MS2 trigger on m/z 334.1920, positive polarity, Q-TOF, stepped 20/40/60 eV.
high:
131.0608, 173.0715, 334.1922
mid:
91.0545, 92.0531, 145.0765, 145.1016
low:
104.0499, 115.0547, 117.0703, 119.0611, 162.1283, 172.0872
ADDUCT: [M+H]+
FORMULA: C21H23N3O
PRECURSOR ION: C21H24N3O+
RDBE: 12
GROUPS: amide, benzene ring, imidazole
SMILES: c1ccc2nc(CCC(=O)NCC3(c4ccccc4)CCC3)[nH]c2c1
NAME: 3-(1H-1,3-benzodiazol-2-yl)-N-[(1-phenylcyclobutyl)methyl]propanamide
